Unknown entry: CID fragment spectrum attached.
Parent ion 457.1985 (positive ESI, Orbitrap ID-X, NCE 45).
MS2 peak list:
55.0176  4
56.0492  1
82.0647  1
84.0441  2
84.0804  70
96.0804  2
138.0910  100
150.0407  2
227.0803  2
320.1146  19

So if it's [M+H]+, the molecule itself is 457.1985 - 1.0073 = 456.1912 Da.
Within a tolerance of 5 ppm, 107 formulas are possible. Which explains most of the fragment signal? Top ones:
C25H24N6O3 +0.5 ppm, 100%
C25H32N2O2S2 +1.5 ppm, 100%
C19H30Cl2N8O -1.6 ppm, 100%
Fragment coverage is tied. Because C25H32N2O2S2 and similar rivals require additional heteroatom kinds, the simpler C25H24N6O3 is chosen (+0.5 ppm; RDBE 17).
Candidate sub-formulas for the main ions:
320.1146 C17H14N5O2+, loss of C8H11NO
138.0910 C8H12NO+, loss of C17H13N5O2
84.0804 C5H10N+, loss of C20H15N5O3; tetrahydropyridinium (piperidine type)
55.0176 C3H3O+, loss of C22H22N6O2
Structural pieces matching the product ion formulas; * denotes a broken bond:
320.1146 *n1c(=O)n(-c2ccc(Oc3ccccc3)cc2)c2c(N)ncnc21
138.0910 *C1CCCN(C(=O)C=C)C1
84.0804 *C1CCCN(*)C1
55.0176 *C(=O)C=C
Structure: C=CC(=O)N1CCCC(n2c(=O)n(-c3ccc(Oc4ccccc4)cc3)c3c(N)ncnc32)C1 (C25H24N6O3).
